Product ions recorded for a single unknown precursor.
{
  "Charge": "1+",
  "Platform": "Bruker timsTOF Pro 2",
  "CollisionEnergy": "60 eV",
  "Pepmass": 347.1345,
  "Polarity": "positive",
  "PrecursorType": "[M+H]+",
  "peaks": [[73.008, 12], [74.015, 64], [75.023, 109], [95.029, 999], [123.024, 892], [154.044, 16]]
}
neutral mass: 346.1264
formula: C17H19FN4OS
groups: amide; aniline nitrogen; thioether; benzene ring; aryl fluoride
smiles: CSc1cncc(N2CCCN(C(=O)c3ccc(F)cc3)CC2)n1
